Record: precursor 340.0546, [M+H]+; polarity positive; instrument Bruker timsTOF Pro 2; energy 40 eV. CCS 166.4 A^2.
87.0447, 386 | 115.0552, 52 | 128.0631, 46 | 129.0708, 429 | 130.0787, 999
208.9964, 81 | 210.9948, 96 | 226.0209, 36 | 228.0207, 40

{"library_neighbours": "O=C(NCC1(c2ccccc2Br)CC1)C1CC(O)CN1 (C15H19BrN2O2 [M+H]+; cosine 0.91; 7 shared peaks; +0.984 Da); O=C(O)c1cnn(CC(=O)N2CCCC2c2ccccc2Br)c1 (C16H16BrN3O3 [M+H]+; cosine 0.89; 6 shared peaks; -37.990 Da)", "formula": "C15H18BrNO3", "rdbe": "7", "smiles": "O=C(C1COCCO1)N1CCCC1c1cccc(Br)c1"}
